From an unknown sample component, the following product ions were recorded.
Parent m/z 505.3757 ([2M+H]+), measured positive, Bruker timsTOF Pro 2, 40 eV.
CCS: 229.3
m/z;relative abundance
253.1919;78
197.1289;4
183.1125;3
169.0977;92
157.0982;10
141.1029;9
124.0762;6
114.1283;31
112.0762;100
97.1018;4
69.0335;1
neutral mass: 252.1838
precursor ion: C28H49N4O4+
formula: C14H24N2O2
groups: amide, lactam
smiles: CC1CC(=O)NC(C(=O)NC2C(C)(C)C2(C)C)C1
